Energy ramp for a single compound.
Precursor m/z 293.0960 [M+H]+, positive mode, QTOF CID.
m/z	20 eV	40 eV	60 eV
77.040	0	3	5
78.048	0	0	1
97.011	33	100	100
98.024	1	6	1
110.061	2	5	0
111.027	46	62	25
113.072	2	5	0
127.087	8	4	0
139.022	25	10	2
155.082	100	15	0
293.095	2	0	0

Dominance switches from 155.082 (C7H11N2O2+) to 97.011 (C5H5S+) across the collision energy range.
Fragments: 155.082 C7H11N2O2+, 139.022 C7H7OS+, 111.027 C6H7S+, 97.011 C5H5S+
Formula: C14H16N2O3S
Smiles: O=C1CC(N(C(=O)CCc2ccsc2)C2CC2)C(=O)N1
Name: N-cyclopropyl-N-(2,5-dioxopyrrolidin-3-yl)-3-(thiophen-3-yl)propanamide
